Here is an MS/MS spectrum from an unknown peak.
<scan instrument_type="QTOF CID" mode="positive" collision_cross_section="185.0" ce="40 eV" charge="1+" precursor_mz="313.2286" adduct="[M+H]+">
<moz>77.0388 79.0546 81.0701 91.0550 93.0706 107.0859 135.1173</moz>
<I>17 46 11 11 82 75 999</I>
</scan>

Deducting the [M+H]+ adduct from the precursor gives 313.2286 - 1.0073 = 312.2213 Da.
Formula: C20H28N2O, +3.7 ppm, RDBE 8 (one of 12 candidates at 10 ppm).
Which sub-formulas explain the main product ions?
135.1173 C10H15+, loss of C10H14N2O
107.0859 C8H11+, loss of C12H18N2O
93.0706 C7H9+, loss of C13H20N2O
79.0546 C6H7+, loss of C14H22N2O
Bond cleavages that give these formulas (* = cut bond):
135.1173 *C12CC3CC(CC(C3)C1)C2
107.0859 *Cc1ccc(C)cc1
93.0706 *c1ccc(C)cc1
79.0546 *c1ccc(*)cc1
Annotation: Cc1ccc(CNC(=O)CNC23CC4CC(CC(C4)C2)C3)cc1, C20H28N2O
